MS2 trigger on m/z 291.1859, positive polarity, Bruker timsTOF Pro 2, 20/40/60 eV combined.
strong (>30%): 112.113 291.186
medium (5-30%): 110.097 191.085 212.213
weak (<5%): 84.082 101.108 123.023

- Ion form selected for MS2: [M+H]+
- Neutral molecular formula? C12H26N4O2S
- Predicted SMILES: CN1CCN(CC2(C)CCN(S(N)(=O)=O)CC2)CC1
